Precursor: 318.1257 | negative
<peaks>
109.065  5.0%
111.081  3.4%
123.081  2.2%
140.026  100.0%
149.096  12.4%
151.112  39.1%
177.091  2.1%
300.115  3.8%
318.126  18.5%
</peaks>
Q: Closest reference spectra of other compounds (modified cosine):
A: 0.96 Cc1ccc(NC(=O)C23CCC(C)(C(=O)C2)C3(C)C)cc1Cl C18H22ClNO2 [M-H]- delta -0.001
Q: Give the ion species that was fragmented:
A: [M-H]-
Q: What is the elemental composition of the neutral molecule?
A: C18H22ClNO2
Q: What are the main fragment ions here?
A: 151.112 C10H15O-; 149.096 C10H13O-; 140.026 C7H7ClN-
Q: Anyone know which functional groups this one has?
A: amide, ketone, benzene ring, aryl chloride
Q: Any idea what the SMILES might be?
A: c1(NC(=O)C23CCC(C)(C(=O)C2)C3(C)C)cccc(Cl)c1C
Q: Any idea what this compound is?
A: N-(3-chloro-2-methylphenyl)-4,7,7-trimethyl-3-oxobicyclo[2.2.1]heptane-1-carboxamide
Q: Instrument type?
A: Orbitrap ID-X
Q: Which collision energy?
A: NCE 60%
